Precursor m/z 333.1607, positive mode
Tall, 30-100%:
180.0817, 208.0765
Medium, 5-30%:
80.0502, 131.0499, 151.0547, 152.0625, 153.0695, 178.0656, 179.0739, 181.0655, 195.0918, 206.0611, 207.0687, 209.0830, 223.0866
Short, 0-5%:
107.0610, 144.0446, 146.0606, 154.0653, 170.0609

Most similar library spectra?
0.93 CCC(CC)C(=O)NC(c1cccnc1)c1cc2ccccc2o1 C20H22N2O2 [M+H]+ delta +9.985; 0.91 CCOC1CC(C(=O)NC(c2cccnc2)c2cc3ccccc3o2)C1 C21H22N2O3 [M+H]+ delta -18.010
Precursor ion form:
[M+H]+
Formulas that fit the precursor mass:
C10H23ClF2N6O2 (-1.5 ppm), C21H20N2O2 (+2.8 ppm), C18H24ClF3 (+4.7 ppm), C26H20 (-9.3 ppm); 51 CHNOPSFCl formulas within 10 ppm
Suggest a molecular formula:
C21H20N2O2
Structure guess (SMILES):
O=C(CC1C=CCC1)NC(c1cccnc1)c1cc2ccccc2o1
MS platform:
Bruker timsTOF Pro 2
Collision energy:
60 eV
CCS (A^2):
188.7
